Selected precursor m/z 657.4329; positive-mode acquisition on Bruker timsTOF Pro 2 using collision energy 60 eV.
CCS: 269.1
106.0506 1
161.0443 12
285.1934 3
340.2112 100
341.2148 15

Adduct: [2M+Na]+
Neutral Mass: 317.2216
Formula: C17H27N5O
Fragments: 340.2112 C17H27N5NaO+, 161.0443 C5H6N4NaO+
Groups: urea
Smiles: Cc1c(NC(=O)NC(C)C23CC4CC(CC(C4)C2)C3)nnn1C
